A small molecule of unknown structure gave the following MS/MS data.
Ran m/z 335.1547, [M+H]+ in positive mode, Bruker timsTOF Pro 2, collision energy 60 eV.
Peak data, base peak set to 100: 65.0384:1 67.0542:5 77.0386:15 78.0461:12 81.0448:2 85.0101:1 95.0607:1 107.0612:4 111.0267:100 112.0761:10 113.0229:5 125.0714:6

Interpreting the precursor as [M+H]+ gives M = 335.1547 - 1.0073, i.e. 334.1474 Da.
52 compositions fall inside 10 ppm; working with C16H22N4O2S (+3.2 ppm; RDBE 8).
Going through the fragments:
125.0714 C6H9N2O+, loss of C10H14N2OS
112.0761 C6H10NO+, loss of C10H13N3OS
111.0267 C6H7S+, loss of C10H16N4O2
107.0612 C6H7N2+, loss of C10H16N2O2S
67.0542 C5H7+, loss of C11H16N4O2S
Substructures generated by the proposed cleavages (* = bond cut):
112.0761 *CC1CN(C*)CCO1
111.0267 *Cc1ccc(C)s1
107.0612 *CC(*)Cn1cccn1
Solution: N-[(5-methylthiophen-2-yl)methyl]-2-{2-[(1H-pyrazol-1-yl)methyl]morpholin-4-yl}acetamide (C16H22N4O2S), SMILES Cc1ccc(CNC(=O)CN2CCOC(Cn3cccn3)C2)s1.
